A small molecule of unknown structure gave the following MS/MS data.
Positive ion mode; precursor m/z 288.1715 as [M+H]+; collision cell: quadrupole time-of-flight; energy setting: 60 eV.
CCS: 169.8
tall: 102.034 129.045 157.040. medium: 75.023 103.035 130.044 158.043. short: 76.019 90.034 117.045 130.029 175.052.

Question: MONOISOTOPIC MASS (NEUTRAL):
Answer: 287.1634
Question: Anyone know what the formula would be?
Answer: C16H21N3O2
Question: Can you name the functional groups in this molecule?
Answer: amide; alcohol; benzene ring; imidazole
Question: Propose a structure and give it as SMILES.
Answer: C(=O)(c1cccc2[nH]c(CO)nc12)N1CCCC(C)CC1
